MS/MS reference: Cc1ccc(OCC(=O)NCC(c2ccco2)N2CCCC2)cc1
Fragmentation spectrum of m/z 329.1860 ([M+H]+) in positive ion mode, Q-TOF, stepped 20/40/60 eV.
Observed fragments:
	258.1134 100 "C15H16NO3+"
	91.0549 32 "C7H7+"
	122.0613 23 "C7H8NO+"
	121.0654 22 "C8H9O+"
	329.1871 11 "C19H25N2O3+"
	93.0704 8 "C7H9+"
	77.0393 5 "C6H5+"
	230.1190 5 "C14H16NO2+"
	94.0665 5 "C6H8N+"
	110.0606 4 "C6H8NO+"
	151.0635 4 "C8H9NO2+"
	201.0922 4
	72.0813 3 "C4H10N+"
	107.0496 3 "C7H7O+"
	133.0531 3 "C8H7NO+"
	104.0501 2 "C7H6N+"
	79.0549 2 "C6H7+"
	95.0495 2 "C6H7O+"
CCS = 183.3
